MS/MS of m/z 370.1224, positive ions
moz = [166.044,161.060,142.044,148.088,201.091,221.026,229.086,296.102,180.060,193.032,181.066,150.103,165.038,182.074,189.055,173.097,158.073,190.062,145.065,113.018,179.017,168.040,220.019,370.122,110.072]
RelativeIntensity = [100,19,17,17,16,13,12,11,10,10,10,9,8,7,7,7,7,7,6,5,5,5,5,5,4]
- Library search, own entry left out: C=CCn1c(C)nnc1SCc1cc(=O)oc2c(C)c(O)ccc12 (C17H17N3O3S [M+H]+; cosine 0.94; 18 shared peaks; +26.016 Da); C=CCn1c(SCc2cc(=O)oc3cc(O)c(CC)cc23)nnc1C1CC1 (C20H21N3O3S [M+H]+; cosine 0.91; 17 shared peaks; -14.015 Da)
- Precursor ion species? [M+H]+
- Candidate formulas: C19H19N3O3S (+1.1 ppm), C18H24ClNO3S (-3.8 ppm), C13H22Cl2FN5O2 (+4.5 ppm), C16H20ClF4NO2 (+8.8 ppm), C16H15N7O4 (-9.3 ppm); 104 CHNOPSFCl formulas within 10 ppm
- Write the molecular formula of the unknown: C19H19N3O3S
- Assign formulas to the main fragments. 221.026 C11H9O3S+; 166.044 C7H8N3S+; 161.060 C10H9O2+; 148.088 C8H10N3+; 142.044 C5H8N3S+
- Does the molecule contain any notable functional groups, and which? phenol, thioether, benzene ring
- Proposed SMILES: C=CCn1c(SCc2cc(=O)oc3c(C)c(O)ccc23)nnc1C1CC1
- Which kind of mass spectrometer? Bruker timsTOF Pro 2
- Collision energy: 40 eV
- CCS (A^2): 180.2
